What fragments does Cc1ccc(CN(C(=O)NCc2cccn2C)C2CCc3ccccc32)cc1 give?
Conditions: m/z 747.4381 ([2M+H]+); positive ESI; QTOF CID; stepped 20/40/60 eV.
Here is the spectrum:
94.0653   9, 117.0704   34, 187.1234   5, 311.1158   10, 374.2254   100
CCS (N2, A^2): 266.2
